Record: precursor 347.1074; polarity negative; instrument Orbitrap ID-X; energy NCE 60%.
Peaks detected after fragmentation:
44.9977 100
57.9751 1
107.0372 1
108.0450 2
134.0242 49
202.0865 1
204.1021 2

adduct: [M+HCOO]-
neutral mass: 302.1089
formula: C16H18N2O2S
fragments: 134.0242 C7H4NO2-
smiles: O=C(Nc1cccc(OCc2cscn2)c1)C1CCCC1
